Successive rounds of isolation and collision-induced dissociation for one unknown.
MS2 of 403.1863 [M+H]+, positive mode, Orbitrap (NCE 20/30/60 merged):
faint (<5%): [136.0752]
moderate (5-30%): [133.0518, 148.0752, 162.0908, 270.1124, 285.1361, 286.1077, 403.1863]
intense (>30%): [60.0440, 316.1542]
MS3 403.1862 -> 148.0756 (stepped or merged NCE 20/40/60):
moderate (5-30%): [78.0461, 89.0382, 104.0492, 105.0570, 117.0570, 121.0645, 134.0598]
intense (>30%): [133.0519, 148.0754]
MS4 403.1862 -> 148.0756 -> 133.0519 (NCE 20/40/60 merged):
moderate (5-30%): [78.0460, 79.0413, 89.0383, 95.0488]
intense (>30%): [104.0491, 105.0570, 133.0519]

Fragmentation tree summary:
C21H27N2O6+ -(C12H17NO5)-> C9H10NO+ -(CH3)-> C8H7NO+
Formula	C21H26N2O6
Class	Stilbenes
Smiles	COc1ccc(C=Cc2cc(OC)c(OC)c(OC)c2)cc1NC(=O)C(N)CO
Name	Ombrabulin
